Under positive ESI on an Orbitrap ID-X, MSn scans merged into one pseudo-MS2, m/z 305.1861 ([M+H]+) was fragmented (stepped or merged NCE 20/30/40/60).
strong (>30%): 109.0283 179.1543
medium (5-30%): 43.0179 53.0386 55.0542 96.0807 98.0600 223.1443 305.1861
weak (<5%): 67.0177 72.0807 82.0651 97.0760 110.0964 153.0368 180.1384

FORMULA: C17H24N2O3
SMILES: Cc1occc1C(=O)N1CCC(CC(=O)N2CCCC2)CC1
